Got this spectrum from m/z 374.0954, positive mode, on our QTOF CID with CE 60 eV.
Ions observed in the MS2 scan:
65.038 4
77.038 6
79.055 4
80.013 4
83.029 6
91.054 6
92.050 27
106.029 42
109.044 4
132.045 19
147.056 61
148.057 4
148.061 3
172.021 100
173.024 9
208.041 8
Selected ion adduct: [M+H]+. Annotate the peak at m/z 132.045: C8H6NO+. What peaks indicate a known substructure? 77.038 = phenyl. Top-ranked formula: C18H13F2N3O4. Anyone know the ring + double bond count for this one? 13. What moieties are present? amide, benzene ring. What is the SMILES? O=C(CCn1ncc(=O)c2ccccc21)Nc1ccc2c(c1)OC(F)(F)O2. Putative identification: N-(2,2-difluoro-1,3-dioxaindan-5-yl)-3-(4-oxo-1,4-dihydrocinnolin-1-yl)propanamide.
